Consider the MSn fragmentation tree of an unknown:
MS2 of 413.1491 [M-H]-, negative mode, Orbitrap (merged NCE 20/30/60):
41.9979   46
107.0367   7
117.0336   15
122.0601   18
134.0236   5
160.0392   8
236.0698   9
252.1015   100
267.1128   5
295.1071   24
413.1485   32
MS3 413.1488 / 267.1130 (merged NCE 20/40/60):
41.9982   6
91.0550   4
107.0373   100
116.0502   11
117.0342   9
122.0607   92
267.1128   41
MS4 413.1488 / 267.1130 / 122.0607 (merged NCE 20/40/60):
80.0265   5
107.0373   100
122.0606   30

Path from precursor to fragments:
C25H21N2O4-, minus C9H6O2 gives C16H15N2O2-, minus C9H7NO gives C7H8NO-
- What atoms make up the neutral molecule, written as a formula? C25H22N2O4
- Annotated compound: EiM08-08779
- Which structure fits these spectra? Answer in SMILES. COc1cccc(NC(=O)C(Cc2ccccc2)NC(=O)c2cc3ccccc3o2)c1
